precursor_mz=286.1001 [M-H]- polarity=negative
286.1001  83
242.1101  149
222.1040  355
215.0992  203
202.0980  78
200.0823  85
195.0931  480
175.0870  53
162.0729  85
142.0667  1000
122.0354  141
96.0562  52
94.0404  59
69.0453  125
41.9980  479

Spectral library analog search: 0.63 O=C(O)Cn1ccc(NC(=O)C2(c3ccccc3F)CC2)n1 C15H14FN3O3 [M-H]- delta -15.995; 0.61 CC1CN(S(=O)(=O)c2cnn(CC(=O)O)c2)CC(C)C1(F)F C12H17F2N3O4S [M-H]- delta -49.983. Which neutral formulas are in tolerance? C16H18NO2P (-0.5 ppm), C17H18ClNO (-1.1 ppm), C9H20Cl2FN5 (-2.1 ppm), C12H15F2N3O3 (-2.7 ppm), C12H18ClF4N (+3.4 ppm); 15 CHNOPSFCl formulas within 5 ppm. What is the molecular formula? C12H15F2N3O3. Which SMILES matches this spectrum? C1CC(C(=O)Nc2cnn(CC(=O)O)c2)CCC1(F)F. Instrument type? Orbitrap ID-X. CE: 30% (normalized).
